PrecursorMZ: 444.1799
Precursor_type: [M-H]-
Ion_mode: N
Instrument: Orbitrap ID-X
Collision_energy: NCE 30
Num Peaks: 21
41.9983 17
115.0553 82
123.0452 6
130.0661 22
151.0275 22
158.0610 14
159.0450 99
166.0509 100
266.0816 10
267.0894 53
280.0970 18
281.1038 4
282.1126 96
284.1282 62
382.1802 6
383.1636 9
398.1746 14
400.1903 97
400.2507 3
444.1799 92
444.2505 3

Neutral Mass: 445.1889
Precursor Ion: C27H26NO5-
Fragments: 400.1903 C26H26NO3-; 284.1282 C17H18NO3-; 282.1126 C17H16NO3-; 267.0894 C16H13NO3-; 166.0509 C8H8NO3-; 159.0450 C10H7O2-; 130.0661 C9H8N-; 115.0553 C9H7-
Neutral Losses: CO2 (carbon dioxide) to 400.1903
Diagnostic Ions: 41.9983 = cyanate
Formula: C27H27NO5
Rdbe: 15
Groups: carboxylic acid; amide; methoxy; benzene ring
Smiles: C(=O)(NC1(C(=O)O)Cc2ccccc2C1)c1ccc(OC)c(OCCc2cccc(C)c2)c1
